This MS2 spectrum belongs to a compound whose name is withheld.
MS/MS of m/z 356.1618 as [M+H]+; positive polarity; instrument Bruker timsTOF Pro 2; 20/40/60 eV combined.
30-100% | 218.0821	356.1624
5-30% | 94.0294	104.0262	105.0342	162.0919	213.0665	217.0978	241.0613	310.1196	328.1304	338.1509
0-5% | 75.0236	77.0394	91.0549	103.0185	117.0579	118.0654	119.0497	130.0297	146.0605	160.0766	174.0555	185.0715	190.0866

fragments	338.1509 C19H20N3O3+; 328.1304 C17H18N3O4+; 310.1196 C17H16N3O3+; 241.0613 C13H9N2O3+; 218.0821 C12H12NO3+; 213.0665 C12H9N2O2+; 105.0342 C7H5O+; 94.0294 C5H4NO+
neutral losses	H2O (water) to 338.1509; C2H4 (ethylene) to 328.1304; C2H6O (ethanol) to 310.1196
formula	C19H21N3O4
smiles	CCOc1cccc(NC(=O)c2ccc(C(=O)N3CCOCC3)cc2)n1
